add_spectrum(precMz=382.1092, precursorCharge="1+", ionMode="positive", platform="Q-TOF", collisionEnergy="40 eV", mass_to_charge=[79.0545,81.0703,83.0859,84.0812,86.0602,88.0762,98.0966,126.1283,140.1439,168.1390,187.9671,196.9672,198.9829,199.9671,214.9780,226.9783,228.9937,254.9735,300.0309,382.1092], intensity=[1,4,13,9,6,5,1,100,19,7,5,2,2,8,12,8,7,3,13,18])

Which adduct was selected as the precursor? [M+H]+. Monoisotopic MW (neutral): 381.1011. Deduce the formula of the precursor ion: C18H22Cl2N3O2+. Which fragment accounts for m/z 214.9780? C8H5Cl2N2O+. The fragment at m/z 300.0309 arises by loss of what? C6H10. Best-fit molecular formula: C18H21Cl2N3O2. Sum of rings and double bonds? 9. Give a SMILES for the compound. CCN(C(=O)Cn1cnc2c(Cl)cc(Cl)cc2c1=O)C1CCCCC1. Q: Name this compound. N-cyclohexyl-2-(6,8-dichloro-4-oxo-3,4-dihydroquinazolin-3-yl)-N-ethylacetamide.
